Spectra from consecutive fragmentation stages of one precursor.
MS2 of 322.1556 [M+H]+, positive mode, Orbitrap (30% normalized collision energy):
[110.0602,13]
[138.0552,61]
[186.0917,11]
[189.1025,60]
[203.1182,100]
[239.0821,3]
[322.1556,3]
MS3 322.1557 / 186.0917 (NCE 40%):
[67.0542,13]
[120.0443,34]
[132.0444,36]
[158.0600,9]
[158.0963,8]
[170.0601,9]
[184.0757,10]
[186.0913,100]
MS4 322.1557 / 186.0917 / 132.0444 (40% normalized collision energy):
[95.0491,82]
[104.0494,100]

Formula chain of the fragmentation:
C19H20N3O2+, minus C7H8N2O gives C12H12NO+, minus C4H6 gives C8H6NO+
FORMULA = C19H19N3O2
SMILES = Cc1ccc(C(=O)N2CCCCC2c2nc3ccccc3o2)nc1
